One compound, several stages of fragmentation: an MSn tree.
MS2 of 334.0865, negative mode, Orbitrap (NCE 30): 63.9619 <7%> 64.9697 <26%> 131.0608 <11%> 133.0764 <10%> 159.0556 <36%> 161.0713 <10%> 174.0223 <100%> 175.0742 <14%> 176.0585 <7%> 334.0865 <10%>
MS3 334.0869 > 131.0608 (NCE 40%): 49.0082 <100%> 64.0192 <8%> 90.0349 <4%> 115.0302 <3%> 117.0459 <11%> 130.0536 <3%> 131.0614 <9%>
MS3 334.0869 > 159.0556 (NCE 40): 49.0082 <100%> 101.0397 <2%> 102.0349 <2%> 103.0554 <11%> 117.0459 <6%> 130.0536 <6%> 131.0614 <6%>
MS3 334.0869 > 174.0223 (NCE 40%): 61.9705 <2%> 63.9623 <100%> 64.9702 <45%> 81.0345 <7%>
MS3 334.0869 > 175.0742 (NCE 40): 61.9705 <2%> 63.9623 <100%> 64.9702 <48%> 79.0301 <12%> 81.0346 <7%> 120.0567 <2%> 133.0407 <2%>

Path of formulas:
C15H16N3O4S- -(C7H9NO4S)-> C8H7N2-
C15H16N3O4S- -(C6H9NO3S)-> C9H7N2O-
C15H16N3O4S- -(C9H8N2O)-> C6H8NO3S-
Precursor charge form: [M-H]-
What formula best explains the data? C15H17N3O4S
Any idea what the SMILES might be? Cc1ccc(CNS(=O)(=O)c2ccc(-c3n[nH]c(C)c3C)o2)o1
Title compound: 5-(3,4-DIMETHYL-1H-PYRAZOL-5-YL)-N-[(5-METHYLFURAN-2-YL)METHYL]FURAN-2-SULFONAMIDE
